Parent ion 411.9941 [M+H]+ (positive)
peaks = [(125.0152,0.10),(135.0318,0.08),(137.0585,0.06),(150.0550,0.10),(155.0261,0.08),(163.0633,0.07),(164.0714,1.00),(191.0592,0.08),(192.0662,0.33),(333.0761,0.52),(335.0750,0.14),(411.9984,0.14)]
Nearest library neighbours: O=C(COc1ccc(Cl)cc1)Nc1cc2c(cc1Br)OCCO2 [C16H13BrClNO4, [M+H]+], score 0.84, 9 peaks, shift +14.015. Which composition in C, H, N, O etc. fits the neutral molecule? C17H15BrClNO4. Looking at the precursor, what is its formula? C17H16BrClNO4+. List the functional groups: amide, benzene ring, aryl chloride, aryl bromide. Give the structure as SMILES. Cc1cc(OCC(=O)Nc2cc3c(cc2Br)OCCO3)ccc1Cl. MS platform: Bruker timsTOF Pro 2. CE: stepped 20/40/60 eV. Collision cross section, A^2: 189.5.
